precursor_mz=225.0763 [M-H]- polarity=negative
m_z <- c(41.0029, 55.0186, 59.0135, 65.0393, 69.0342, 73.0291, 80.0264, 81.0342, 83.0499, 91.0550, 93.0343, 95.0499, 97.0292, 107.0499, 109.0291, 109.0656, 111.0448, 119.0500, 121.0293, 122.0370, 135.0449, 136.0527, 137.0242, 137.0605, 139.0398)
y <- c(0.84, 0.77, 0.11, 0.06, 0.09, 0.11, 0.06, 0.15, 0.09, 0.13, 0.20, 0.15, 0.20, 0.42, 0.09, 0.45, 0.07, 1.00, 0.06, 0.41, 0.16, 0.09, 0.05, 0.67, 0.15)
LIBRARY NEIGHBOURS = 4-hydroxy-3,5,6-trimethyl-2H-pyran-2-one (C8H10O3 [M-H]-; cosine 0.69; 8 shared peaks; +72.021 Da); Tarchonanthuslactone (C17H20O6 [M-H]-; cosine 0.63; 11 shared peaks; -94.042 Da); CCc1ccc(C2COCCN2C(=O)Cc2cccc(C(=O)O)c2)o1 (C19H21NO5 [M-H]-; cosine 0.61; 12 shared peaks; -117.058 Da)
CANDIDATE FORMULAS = C9H16F2O2S (-1.5 ppm), C11H14O5 (-2.4 ppm), C7H10F4N4 (-2.6 ppm); 5 CHNOPSFCl formulas within 5 ppm
FORMULA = C11H14O5
CLASS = Organoheterocyclic compounds > Pyrans > Pyranones and derivatives
SMILES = Cc1c(O)c2c(oc1=O)C(C)(O)C(C)OC2
INSTRUMENT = Orbitrap ID-X
COLLISION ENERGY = NCE 60%
